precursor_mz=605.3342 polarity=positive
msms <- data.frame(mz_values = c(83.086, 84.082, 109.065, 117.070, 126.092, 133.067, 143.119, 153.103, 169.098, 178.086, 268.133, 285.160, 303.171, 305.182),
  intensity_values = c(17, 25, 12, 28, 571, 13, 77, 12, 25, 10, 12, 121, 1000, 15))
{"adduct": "[2M+H]+", "formula": "C17H22N2O3", "diagnostic_ions": "84.082 = tetrahydropyridinium (piperidine type)", "smiles": "CC1(C)NC(=O)CCC1NC(=O)C1(O)Cc2ccccc2C1", "name": "N-(2,2-dimethyl-6-oxopiperidin-3-yl)-2-hydroxy-2,3-dihydro-1H-indene-2-carboxamide", "instrument": "Bruker timsTOF Pro 2", "collision_energy": "stepped 20/40/60 eV", "ccs": "246.1"}
